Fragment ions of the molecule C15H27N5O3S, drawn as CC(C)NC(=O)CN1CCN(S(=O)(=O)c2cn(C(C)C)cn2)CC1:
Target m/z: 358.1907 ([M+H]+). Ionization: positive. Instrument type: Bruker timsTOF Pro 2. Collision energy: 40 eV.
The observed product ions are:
97.0765 (0.625) (C5H9N2+)
98.0844 (0.479) (C5H10N2+)
123.0924 (0.536) (C7H11N2+)
157.0435 (0.189) (C6H9N2OS+)
173.0389 (0.393)
174.0351 (0.150)
216.0811 (0.311) (C8H14N3O2S+)
271.1234 (1.000) (C11H19N4O2S+)
Ion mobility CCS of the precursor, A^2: 187.8
